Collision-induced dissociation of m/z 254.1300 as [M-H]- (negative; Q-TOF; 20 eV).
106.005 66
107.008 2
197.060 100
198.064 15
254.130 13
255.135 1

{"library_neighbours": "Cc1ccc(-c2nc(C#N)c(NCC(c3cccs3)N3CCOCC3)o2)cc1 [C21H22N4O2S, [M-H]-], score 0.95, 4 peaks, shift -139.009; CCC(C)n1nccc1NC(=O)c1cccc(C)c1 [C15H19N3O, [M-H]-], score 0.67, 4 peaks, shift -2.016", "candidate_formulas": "C15H17N3O (+0.4 ppm), C12H18FN3O2 (-4.0 ppm), C8H22N3O4P (+9.7 ppm); 11 CHNOPSFCl formulas within 10 ppm", "formula": "C15H17N3O", "smiles": "CC(C)CNc1oc(Cc2ccccc2)nc1C#N"}
